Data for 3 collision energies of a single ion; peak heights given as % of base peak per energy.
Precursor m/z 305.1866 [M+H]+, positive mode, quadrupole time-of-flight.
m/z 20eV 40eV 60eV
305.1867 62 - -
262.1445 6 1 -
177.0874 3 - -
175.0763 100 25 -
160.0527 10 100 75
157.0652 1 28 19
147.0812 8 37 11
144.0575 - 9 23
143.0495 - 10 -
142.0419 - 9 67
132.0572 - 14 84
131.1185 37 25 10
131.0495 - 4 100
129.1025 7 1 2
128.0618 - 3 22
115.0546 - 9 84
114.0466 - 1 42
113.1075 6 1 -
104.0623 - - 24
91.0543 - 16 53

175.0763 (C11H11O2+) dominates at low energy and 131.0495 (C9H7O+) at high energy.
Formula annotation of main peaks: 175.0763 C11H11O2+; 160.0527 C10H8O2+; 157.0652 C11H9O+; 147.0812 C10H11O+; 144.0575 C10H8O+; 142.0419 C10H6O+; 132.0572 C9H8O+; 131.1185 C6H15N2O+
Predicted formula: C17H24N2O3
Q: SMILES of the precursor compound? C1(c2ccc(OC)cc2)CC1C(=O)N1CCN(CCO)CC1
Molecule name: 2-{4-[2-(4-methoxyphenyl)cyclopropanecarbonyl]piperazin-1-yl}ethan-1-ol
